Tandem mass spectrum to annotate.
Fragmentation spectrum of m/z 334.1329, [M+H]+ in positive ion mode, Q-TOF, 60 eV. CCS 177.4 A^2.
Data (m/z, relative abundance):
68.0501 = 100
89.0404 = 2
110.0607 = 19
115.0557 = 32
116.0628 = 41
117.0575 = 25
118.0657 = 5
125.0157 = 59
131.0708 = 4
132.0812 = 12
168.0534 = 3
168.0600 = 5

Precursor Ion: C17H21ClN3O2+
Diagnostic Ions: 125.0157 = chlorobenzyl
Formula: C17H20ClN3O2
Groups: urea, benzene ring, aryl chloride
Smiles: Cc1noc(C)c1CN(C)C(=O)NC1CC1c1ccccc1Cl
